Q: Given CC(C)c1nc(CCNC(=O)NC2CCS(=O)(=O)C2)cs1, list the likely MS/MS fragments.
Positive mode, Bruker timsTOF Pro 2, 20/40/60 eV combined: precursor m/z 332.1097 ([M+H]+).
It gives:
ions = [(85.012,4),(138.038,9,"C7H8NS+"),(139.046,17,"C7H9NS+"),(142.070,7,"C7H12NS+"),(154.069,41,"C8H12NS+"),(171.096,7,"C8H15N2S+"),(197.075,100,"C9H13N2OS+"),(332.110,13,"C13H22N3O3S2+")]
